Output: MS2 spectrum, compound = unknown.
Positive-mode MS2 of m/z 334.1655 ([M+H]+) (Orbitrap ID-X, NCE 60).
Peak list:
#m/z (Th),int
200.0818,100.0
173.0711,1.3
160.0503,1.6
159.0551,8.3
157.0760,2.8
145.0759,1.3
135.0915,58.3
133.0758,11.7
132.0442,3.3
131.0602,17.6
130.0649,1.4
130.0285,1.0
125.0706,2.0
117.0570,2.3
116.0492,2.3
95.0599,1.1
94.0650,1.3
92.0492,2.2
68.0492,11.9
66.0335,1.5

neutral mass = 333.1590
formula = C19H19N5O
smiles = c1(C)cc(NC(=O)c2cc(C)nc(C3CC3)n2)n(-c2ccccc2)n1
